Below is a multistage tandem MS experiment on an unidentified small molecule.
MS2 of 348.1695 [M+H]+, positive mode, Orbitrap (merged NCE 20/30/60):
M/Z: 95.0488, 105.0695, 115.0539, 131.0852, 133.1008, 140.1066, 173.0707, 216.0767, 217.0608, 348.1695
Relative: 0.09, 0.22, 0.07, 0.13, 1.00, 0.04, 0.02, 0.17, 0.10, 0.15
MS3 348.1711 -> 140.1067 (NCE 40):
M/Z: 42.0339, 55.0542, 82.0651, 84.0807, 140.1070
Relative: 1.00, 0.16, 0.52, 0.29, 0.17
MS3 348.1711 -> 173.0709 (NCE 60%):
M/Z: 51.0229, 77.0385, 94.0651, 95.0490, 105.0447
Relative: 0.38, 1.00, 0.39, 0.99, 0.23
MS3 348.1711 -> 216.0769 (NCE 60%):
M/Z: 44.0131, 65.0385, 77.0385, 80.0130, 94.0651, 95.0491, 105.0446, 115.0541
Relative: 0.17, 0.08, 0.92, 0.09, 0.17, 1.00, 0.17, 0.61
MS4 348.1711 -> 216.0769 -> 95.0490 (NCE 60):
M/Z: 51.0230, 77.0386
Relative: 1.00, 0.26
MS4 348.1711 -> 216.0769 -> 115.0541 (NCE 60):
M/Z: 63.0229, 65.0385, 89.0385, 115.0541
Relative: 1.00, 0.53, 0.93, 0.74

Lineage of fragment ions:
C21H22N3O2+ -(C11H13NO)-> C10H9N2O+
C21H22N3O2+ -(C10H12)-> C11H10N3O2+ -(C2H3N3O2)-> C9H7+
Which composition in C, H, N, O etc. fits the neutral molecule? C21H21N3O2. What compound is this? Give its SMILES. Cc1cc(C)cc(C(C)NC(=O)c2ccc(=O)n(-c3ccccc3)n2)c1.
